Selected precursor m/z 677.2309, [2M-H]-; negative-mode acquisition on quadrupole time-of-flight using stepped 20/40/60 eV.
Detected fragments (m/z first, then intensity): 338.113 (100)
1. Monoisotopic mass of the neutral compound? 339.1195
2. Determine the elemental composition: C16H16F3N3O2
